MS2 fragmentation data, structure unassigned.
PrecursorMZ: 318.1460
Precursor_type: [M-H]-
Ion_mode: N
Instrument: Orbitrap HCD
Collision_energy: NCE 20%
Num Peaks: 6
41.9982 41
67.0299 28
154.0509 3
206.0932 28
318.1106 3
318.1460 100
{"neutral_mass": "319.1532", "precursor_ion": "C16H20N3O4-", "fragments": "206.0932 C10H12N3O2-, 154.0509 C7H8NO3-, 67.0299 C3H3N2-, 41.9982 CNO-", "diagnostic_ions": "41.9982 = cyanate", "formula": "C16H21N3O4", "rdbe": "8", "groups": "amide, alcohol, methoxy, furan, imidazole", "smiles": "o1c(COC)ccc1C(=O)NC1CC(Cn2ccnc2)CC1O"}
